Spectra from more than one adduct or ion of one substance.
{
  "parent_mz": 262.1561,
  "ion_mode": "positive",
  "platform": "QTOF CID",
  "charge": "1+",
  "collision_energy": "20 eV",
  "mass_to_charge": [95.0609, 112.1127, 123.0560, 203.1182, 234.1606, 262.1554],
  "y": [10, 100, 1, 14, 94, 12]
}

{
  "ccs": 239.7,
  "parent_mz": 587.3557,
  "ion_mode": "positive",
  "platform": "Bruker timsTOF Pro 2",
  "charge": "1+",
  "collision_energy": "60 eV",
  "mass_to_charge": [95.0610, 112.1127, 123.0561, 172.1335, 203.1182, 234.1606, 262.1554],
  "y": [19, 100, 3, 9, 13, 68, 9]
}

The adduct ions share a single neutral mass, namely 293.1750 from 262.1561 as [M+H-CH3OH]+; 293.1742 from 587.3557 as [2M+H]+.
Proposed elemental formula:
C15H23N3O3
MS2 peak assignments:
from the [2M+H]+ precursor, 234.1606 C13H20N3O+, 203.1182 C12H15N2O+, 172.1335 C9H18NO2+, 112.1127 C7H14N+, 95.0610 C5H7N2+
Assigned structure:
COC(=O)C1(N(C)C(=O)Cc2cc(C)[nH]n2)CCCCC1
